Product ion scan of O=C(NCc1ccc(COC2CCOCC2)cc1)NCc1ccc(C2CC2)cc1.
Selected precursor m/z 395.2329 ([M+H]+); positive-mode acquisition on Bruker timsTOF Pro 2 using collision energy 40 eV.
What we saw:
91.0546	14
93.0704	4
105.0701	3
116.0626	5
120.0811	10
129.0701	4
131.0861	100
146.0604	4
250.1591	3
